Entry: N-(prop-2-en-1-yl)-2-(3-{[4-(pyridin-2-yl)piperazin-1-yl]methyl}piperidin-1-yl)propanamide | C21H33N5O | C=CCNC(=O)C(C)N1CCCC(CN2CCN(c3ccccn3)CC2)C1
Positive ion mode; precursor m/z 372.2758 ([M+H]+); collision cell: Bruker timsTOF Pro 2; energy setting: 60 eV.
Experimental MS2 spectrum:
Intense (over 30%): 121.076 [C7H9N2+]	147.092 [C9H11N2+] | Moderate (5 to 30%): 72.081 [C4H10N+]	112.112 [C7H14N+]	78.034 [C5H4N+]	119.061 [C7H7N2+]	124.112 [C8H14N+]	82.065 [C5H8N+]	95.060 [C5H7N2+]	176.119 [C10H14N3+]	132.068 [C8H8N2+]	133.076 [C8H9N2+]	145.077 [C9H9N2+] | Faint (up to 5%): 70.065 [C4H8N+]	84.080 [C5H10N+]	107.061 [C6H7N2+]
CCS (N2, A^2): 192.4
